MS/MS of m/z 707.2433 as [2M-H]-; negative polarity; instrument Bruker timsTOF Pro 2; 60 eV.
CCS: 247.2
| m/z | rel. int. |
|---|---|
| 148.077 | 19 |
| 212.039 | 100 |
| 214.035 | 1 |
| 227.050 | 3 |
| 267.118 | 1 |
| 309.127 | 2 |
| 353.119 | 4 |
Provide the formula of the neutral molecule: C16H22N2O5S. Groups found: carboxylic acid, amide, sulfonamide, benzene ring, pyrrolidine. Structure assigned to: 1-(3-acetamido-4-methylbenzenesulfonyl)-2-ethylpyrrolidine-2-carboxylic acid. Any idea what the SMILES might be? CCC1(C(=O)O)CCCN1S(=O)(=O)c1ccc(C)c(NC(C)=O)c1.
